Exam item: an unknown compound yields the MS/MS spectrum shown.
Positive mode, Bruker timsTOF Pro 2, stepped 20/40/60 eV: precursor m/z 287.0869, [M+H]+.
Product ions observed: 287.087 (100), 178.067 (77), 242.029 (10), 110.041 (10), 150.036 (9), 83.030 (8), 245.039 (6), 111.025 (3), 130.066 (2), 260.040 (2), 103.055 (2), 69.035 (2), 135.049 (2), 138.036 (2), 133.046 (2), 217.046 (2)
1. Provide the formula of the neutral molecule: C12H15FN2O3S
2. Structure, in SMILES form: CN(C)S(=O)(=O)c1cc(NC(=O)C2CC2)ccc1F
